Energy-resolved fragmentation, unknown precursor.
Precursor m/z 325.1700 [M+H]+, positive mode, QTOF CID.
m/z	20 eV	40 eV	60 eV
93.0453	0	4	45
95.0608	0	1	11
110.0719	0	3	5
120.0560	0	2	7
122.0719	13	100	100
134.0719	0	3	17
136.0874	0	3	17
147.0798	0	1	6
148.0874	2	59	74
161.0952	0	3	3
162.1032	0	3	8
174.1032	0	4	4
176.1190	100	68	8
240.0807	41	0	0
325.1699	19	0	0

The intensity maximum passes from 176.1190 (C10H14N3+) at low energy to 122.0719 (C6H8N3+) at high energy.
MS2 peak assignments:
240.0807 C10H14N3O2S+, 176.1190 C10H14N3+, 148.0874 C8H10N3+, 136.0874 C7H10N3+, 134.0719 C7H8N3+, 122.0719 C6H8N3+, 95.0608 C5H7N2+, 93.0453 C5H5N2+
What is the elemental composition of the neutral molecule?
C15H24N4O2S
Proper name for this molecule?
5-methyl-2-[4-(piperidine-1-sulfonyl)piperidin-1-yl]pyrimidine
Top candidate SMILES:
Cc1cnc(N2CCC(S(=O)(=O)N3CCCCC3)CC2)nc1
